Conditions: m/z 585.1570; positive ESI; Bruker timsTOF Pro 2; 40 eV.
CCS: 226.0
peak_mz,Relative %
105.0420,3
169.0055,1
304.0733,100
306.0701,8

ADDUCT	[2M+Na]+
NEUTRAL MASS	281.0834
FORMULA	C12H15N3O3S
SMILES	Cc1ccc(NS(=O)(=O)c2cn(C)cn2)c(C)c1O
